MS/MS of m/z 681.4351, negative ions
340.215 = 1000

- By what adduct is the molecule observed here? [2M-H]-
- Computed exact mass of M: 341.2216
- Assigned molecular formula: C19H27N5O
- Which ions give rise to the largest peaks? 340.215 C19H26N5O-
- Which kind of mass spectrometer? Bruker timsTOF Pro 2
- CE: 20 eV
- CCS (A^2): 258.5
